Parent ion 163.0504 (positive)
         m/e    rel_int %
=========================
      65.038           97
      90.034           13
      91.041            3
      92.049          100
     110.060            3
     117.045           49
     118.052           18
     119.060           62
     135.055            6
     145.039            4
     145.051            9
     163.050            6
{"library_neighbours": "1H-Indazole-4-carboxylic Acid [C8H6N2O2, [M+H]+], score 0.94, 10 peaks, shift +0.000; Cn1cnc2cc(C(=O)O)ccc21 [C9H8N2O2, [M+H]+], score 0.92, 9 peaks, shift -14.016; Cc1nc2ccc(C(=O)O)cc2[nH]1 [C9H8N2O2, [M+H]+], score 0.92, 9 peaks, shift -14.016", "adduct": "[M+H]+", "formula": "C8H6N2O2", "neutral_losses": "H2O (water) to 145.039, CO (carbon monoxide) to 135.055, CO2 (carbon dioxide) to 119.060, CH2O2 (formic acid (or H2O + CO)) to 117.045", "groups": "carboxylic acid, benzene ring, imidazole", "smiles": "O=C(O)c1ccc2nc[nH]c2c1", "instrument": "Orbitrap ID-X", "collision_energy": "NCE 60%"}
